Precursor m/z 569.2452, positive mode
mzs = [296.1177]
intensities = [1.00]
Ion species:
[2M+Na]+
What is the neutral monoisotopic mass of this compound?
273.1277
Formula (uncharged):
C15H16FN3O
Unsaturation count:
9
Instrument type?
Bruker timsTOF Pro 2
Collision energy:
20/40/60 eV combined
CCS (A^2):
239.7
